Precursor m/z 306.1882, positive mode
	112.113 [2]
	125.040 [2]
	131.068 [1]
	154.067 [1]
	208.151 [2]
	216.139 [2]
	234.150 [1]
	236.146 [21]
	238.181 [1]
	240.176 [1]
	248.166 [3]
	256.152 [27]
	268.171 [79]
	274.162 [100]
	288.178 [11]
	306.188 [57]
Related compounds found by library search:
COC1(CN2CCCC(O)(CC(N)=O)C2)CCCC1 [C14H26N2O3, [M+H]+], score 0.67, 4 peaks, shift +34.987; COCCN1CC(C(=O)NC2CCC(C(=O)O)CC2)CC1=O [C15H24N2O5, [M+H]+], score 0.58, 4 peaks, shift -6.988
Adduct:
[M+H]+
Neutral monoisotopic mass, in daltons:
305.1803
Formula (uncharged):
C15H25F2NO3
Which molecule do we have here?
2,2-difluoro-2-(1-hydroxycyclopentyl)-1-[3-(methoxymethyl)azepan-1-yl]ethan-1-one
Identify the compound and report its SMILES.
C1(COC)CCCCN(C(=O)C(F)(F)C2(O)CCCC2)C1
MS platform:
Bruker timsTOF Pro 2
Which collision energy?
20 eV
CCS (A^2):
164.7
